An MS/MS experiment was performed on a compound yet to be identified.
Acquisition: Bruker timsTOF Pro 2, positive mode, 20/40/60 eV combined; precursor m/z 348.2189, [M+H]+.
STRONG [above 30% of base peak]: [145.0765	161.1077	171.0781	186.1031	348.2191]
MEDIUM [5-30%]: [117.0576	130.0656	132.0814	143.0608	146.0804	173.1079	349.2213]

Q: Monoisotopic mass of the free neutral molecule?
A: 347.2110
Q: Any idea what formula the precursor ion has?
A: C21H26N5+
Q: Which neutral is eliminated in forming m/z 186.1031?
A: C10H14N2
Q: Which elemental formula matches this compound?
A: C21H25N5
Q: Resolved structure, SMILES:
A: Cc1cccc2c(N(C)CC3CCN(C)C3c3cccnc3)ncnc12
